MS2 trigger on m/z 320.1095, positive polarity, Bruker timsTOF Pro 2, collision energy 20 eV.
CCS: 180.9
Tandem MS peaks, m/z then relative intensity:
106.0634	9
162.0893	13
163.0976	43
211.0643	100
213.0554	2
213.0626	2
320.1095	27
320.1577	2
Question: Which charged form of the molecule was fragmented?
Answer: [M+Na]+
Question: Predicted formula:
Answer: C15H20FNO2S
Question: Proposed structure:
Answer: CC(C(=O)NC1CCCC1)S(=O)Cc1ccc(F)cc1
